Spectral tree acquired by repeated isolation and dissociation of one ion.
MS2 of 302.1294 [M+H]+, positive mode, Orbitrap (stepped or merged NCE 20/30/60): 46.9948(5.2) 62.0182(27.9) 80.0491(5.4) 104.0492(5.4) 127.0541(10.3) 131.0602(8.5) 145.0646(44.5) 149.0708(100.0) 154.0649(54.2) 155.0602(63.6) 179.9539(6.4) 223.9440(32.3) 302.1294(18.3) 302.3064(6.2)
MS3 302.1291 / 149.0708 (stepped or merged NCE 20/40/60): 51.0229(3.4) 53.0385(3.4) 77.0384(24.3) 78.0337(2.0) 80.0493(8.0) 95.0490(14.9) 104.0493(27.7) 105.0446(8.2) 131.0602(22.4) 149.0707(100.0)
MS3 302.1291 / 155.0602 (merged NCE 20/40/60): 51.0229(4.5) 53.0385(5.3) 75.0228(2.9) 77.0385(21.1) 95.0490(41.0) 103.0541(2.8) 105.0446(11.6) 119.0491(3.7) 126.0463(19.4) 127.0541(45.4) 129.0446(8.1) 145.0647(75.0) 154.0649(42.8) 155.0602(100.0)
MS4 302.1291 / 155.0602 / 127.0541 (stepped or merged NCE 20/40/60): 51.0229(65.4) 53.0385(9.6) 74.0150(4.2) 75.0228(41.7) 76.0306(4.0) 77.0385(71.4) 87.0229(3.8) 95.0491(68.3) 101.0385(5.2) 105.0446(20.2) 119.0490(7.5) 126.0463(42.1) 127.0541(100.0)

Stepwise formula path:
C19H16N3O+, minus C11H7N gives C8H9N2O+
{"formula": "C19H15N3O", "smiles": "Cc1cc(C)n(N=Cc2ccc3ccccc3c2)c(=O)c1C#N"}
